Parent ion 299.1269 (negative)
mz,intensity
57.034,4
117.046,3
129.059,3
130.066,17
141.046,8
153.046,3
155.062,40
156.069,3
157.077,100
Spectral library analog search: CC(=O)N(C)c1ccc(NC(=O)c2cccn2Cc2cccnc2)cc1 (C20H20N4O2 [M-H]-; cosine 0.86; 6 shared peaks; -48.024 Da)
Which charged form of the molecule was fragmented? [M-H]-
How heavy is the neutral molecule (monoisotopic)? 300.1335
What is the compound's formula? C14H16N6O2
What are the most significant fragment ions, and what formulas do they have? 157.077 C10H9N2-; 155.062 C10H7N2-; 130.066 C9H8N-
Write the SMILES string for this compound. CC1=C(C(=O)OC(C)C)C(c2cccnc2)n2nnnc2N1
Instrument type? Orbitrap ID-X
Energy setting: NCE 60
